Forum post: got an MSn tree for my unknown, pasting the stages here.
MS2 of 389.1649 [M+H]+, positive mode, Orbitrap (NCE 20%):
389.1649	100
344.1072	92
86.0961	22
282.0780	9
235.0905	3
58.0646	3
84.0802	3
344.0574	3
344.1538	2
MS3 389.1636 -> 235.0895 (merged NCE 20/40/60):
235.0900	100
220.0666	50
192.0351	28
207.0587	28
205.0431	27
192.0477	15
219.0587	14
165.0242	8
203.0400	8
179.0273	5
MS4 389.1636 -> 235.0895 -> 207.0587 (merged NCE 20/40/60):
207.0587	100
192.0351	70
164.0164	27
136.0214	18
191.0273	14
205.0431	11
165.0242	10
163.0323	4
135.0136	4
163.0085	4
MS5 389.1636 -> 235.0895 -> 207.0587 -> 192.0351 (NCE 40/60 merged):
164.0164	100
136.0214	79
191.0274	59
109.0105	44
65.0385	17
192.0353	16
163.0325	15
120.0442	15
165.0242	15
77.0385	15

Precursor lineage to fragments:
C19H25N4O3S+ -(C7H10N2O2)-> C12H15N2OS+ -(C2H4)-> C10H11N2OS+ -(CH3)-> C9H8N2OS+
Q: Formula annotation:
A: C19H24N4O3S
Q: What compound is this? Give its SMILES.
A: COc1ccc(C)c2sc(N(CCCN(C)C)C(=O)c3cc(C)no3)nc12
